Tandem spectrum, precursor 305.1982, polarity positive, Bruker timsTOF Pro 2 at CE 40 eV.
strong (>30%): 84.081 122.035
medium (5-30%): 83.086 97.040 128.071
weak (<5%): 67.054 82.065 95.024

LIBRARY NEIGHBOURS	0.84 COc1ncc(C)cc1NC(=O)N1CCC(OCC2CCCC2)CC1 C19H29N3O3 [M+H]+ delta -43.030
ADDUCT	[M+H]+
NEUTRAL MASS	304.1899
CANDIDATE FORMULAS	C13H25FN4O3 (-0.5 ppm), C9H24N10S (+1.0 ppm), C16H24N4O2 (+3.3 ppm), C9H21FN10O (+8.3 ppm); 14 CHNOPSFCl formulas within 10 ppm
FORMULA	C16H24N4O2
SMILES	O=C(Nc1ccncn1)N1CCC(OCC2CCCC2)CC1
